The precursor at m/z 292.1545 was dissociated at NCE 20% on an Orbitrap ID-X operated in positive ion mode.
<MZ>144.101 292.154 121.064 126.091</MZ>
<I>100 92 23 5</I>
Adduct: [M+H]+
Neutral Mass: 291.1471
Formula: C16H21NO4
Precursor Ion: C16H22NO4+
Fragments: 144.101 C7H14NO2+, 126.091 C7H12NO+, 121.064 C8H9O+
Rdbe: 7
Smiles: COc1ccccc1CC(=O)N1CCC(CC(=O)O)CC1
